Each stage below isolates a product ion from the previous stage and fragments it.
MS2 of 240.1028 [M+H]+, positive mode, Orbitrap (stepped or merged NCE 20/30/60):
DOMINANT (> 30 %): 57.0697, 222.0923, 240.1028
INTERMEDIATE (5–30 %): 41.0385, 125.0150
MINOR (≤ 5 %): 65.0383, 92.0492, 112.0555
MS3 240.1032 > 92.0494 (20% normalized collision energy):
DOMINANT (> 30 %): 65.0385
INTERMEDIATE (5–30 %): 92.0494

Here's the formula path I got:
C12H15FNO3+ -(C6H9FO3)-> C6H6N+
formula: C12H14FNO3
smiles: CC(C)(C)C(=O)Nc1ccc(F)c(C(=O)O)c1
name: 5-(2,2-dimethylpropanamido)-2-fluorobenzoic acid
